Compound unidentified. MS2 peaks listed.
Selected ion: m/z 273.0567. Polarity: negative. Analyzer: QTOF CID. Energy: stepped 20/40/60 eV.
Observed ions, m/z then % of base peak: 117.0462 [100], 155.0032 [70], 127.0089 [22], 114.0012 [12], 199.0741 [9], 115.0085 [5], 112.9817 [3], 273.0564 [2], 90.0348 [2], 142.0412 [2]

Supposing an [M-H]- ion, M works out to 273.0567 + 1.0073 = 274.0640 Da.
10 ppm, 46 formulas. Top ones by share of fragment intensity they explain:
C11H10N6OS +1.1 ppm, 100%
C8H11FN6O2S -3.1 ppm, 100%
C9H12FN4O3P +3.2 ppm, 100%
C10H14N2O5S +6.0 ppm, 100%
NOTE: C11H10N6OS and C10H14N2O5S tie on coverage -> reporting C11H10N6OS (+1.1 ppm, RDBE 10)
Candidate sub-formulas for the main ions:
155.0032 C4H3N4OS-, loss of C7H6N2
127.0089 C3H3N4S-, loss of C8H6N2O
117.0462 C7H5N2-, loss of C4H4N4OS
115.0085 C2H3N4S-, loss of C9H6N2O
Portions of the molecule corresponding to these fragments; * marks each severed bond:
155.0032 *C(=O)CSc1nnc(N)[nH]1
127.0089 *CSc1nnc(N)[nH]1
117.0462 *Nc1ccc(C#N)cc1
115.0085 *Sc1nnc(N)[nH]1
Answer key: 2-[(5-amino-4H-1,2,4-triazol-3-yl)sulfanyl]-N-(4-cyanophenyl)acetamide (C11H10N6OS); SMILES N#Cc1ccc(NC(=O)CSc2nnc(N)[nH]2)cc1
